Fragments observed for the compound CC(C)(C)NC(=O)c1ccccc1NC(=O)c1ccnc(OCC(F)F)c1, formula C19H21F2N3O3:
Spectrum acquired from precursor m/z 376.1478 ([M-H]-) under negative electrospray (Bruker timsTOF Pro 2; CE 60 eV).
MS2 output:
moderate (5 to 30%): 138.036 [C7H5FNO-], 158.042 [C7H6F2NO-], 185.072 [C11H9N2O-], 211.051 [C12H7N2O2-]
major (over 30%): 90.035 [C6H4N-], 93.022 [C5H3NO-], 118.030 [C7H4NO-], 161.036 [C8H5N2O2-]
